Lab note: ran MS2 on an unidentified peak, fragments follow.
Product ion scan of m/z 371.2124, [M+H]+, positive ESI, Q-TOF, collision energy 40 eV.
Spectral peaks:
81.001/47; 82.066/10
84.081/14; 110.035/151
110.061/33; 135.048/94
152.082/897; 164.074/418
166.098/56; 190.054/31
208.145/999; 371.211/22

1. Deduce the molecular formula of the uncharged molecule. C17H30N4O3S
2. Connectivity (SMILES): n1(CC(C)C)ncc(NC(=O)N2CCS(=O)(=O)CC(C)C2)c1C(C)C
